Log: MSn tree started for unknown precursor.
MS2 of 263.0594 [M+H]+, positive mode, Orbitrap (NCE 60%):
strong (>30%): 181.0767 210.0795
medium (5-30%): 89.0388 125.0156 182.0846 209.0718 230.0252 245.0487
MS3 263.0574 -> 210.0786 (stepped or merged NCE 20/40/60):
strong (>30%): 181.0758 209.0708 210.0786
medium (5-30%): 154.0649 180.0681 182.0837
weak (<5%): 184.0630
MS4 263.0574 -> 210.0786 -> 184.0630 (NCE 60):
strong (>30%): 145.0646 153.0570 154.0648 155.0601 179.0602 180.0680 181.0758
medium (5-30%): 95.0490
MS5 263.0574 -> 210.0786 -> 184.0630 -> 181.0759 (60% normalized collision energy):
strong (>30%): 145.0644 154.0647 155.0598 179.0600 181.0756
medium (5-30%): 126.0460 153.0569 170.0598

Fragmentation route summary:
C13H12ClN2O2+ -(ClH2O)-> C13H10N2O+ -(C2H2)-> C11H8N2O+
FORMULA	C13H11ClN2O2
CLASS	Pyridinecarboxylic acids and derivatives
SMILES	Cc1c(Cl)cccc1Nc1ncccc1C(=O)O
NAME	Clonixin
